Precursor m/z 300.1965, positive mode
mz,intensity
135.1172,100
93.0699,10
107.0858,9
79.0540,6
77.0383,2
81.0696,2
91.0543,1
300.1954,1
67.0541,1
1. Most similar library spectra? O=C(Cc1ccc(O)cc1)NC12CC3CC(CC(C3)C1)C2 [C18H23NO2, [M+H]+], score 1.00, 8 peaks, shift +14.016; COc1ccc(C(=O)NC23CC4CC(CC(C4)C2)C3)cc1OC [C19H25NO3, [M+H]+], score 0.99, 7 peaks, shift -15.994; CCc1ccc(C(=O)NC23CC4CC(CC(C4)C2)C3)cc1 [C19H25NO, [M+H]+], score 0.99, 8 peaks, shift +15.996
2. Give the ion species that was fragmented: [M+H]+
3. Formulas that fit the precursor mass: C16H26FNO3 (-1.5 ppm), C10H27FN5O2P (+2.0 ppm), C19H25NO2 (+2.3 ppm); 14 CHNOPSFCl formulas within 10 ppm
4. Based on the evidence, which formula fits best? C19H25NO2
5. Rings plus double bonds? 8
6. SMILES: COc1ccccc1CC(=O)NC12CC3CC(CC(C3)C1)C2
7. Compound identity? N-(adamantan-1-yl)-2-(2-methoxyphenyl)acetamide
8. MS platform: Bruker timsTOF Pro 2
9. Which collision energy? 40 eV
10. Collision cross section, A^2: 176.1
